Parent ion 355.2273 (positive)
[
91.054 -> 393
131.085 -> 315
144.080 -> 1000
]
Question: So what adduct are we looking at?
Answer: [M+H]+
Question: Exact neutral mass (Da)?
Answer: 354.2195
Question: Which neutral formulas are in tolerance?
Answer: C15H32ClFN4O2 (+0.7 ppm), C23H30O3 (+1.5 ppm), C15H34N2O5S (+3.3 ppm), C11H25F3N10 (-4.4 ppm), C17H31N4O2P (+4.4 ppm); 16 CHNOPSFCl formulas within 5 ppm
Question: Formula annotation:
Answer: C23H30O3
Question: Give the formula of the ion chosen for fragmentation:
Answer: C23H31O3+
Question: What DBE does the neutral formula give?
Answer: 9
Question: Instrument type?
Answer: Orbitrap ID-X
Question: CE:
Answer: NCE 60
